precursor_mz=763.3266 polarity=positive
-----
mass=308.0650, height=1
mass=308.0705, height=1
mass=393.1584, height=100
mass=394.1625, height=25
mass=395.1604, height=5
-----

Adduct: [2M+Na]+
Formula: C21H23FN2O3
Precursor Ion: C42H46F2N4NaO6+
Fragments: 393.1584 C21H23FN2NaO3+
Instrument: Bruker timsTOF Pro 2
Collision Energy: 20/40/60 eV combined
Ccs: 273.4
